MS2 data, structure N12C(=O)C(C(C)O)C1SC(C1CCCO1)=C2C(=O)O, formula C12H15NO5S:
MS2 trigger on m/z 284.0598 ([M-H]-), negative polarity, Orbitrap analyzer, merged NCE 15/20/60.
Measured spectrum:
[56.980,6] C2HS- | [58.996,3] C2H3S- | [84.975,59] C3HOS- | [85.011,13] C4H5S- | [92.050,9] | [102.985,8] C3H3O2S- | [103.022,6] C4H7OS- | [110.061,24] C6H8NO- | [125.006,3] C6H5OS- | [196.043,100] C9H10NO2S-
